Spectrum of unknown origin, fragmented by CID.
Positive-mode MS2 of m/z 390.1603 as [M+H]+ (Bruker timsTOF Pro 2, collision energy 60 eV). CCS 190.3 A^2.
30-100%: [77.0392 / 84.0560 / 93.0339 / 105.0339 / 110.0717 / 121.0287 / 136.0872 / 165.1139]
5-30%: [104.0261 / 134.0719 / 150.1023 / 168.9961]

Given [M+H]+, one obtains M = 390.1603 - 1.0073 = 389.1530 Da.
103 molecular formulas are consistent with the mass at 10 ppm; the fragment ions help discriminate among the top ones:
C18H21ClFN7 -0.2 ppm, 100%
C18H20F5N3O +1.0 ppm, 100%
C18H23N5O3S +2.2 ppm, 100%
C18H23N5O3S and C18H21ClFN7 explain the fragments about equally well. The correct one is C18H23N5O3S (+2.2 ppm, RDBE 10).
Fragment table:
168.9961 C7H5O3S+, loss of C11H19N5
165.1139 C8H13N4+, loss of C10H11NO3S
150.1023 C8H12N3+, loss of C10H12N2O3S
136.0872 C7H10N3+, loss of C11H14N2O3S
134.0719 C7H8N3+, loss of C11H16N2O3S
110.0717 C5H8N3+, loss of C13H16N2O3S
105.0339 C7H5O+, loss of C11H19N5O2S; benzoyl
84.0560 C3H6N3+, loss of C15H18N2O3S
77.0392 C6H5+, loss of C12H19N5O3S; phenyl
Here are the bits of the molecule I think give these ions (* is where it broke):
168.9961 *C(=O)c1cccc(S(*)(=O)=O)c1
165.1139 *N1CCCC(c2nncn2C)C1
150.1023 *CCCC(C*)c1nncn1C
105.0339 *C(=O)c1cccc(*)c1
Compound: Cn1cnnc1C1CCCN(S(=O)(=O)c2cccc(C(=O)NC3CC3)c2)C1; Formula: C18H23N5O3S
